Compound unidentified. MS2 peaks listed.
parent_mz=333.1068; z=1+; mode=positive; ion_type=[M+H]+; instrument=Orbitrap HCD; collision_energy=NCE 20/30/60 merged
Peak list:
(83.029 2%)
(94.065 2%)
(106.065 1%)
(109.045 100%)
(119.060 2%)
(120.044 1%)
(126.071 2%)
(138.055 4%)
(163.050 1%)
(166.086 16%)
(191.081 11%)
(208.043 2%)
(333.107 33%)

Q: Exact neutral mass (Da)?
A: 332.0995
Q: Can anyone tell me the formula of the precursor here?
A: C17H18FN2O2S+
Q: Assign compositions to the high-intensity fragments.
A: 166.086 C9H12NO2+, 138.055 C7H8NO2+, 109.045 C7H6F+
Q: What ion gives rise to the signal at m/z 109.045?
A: C7H6F+
Q: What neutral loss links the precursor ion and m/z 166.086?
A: C8H6FNS
Q: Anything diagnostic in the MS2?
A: 109.045 = fluorobenzyl
Q: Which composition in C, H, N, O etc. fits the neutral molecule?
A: C17H17FN2O2S
Q: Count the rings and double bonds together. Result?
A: 10
Q: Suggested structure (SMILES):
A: CCOC(=O)c1ccc(NC(=S)NCc2ccc(F)cc2)cc1
